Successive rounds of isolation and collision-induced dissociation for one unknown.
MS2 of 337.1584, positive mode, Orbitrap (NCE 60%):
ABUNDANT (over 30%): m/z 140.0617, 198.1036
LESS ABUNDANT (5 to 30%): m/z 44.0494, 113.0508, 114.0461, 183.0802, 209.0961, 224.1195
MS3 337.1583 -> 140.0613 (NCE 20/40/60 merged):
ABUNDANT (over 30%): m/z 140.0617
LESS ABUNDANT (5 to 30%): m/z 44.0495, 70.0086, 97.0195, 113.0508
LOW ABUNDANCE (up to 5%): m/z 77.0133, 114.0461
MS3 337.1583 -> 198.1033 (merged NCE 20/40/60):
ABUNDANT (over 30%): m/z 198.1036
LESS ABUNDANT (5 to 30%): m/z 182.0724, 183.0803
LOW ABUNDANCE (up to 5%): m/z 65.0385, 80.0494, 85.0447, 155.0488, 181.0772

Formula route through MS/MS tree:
C15H19F2N6O+ -(C9H12FN3O)-> C6H7FN3+
C15H19F2N6O+ -(C6H6FN3)-> C9H13FN3O+
1. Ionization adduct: [M+H]+
2. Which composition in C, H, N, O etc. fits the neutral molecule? C15H18F2N6O
3. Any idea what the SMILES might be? CC(C)c1nc(N2CCN(c3ncncc3F)CC2)[nH]c(=O)c1F
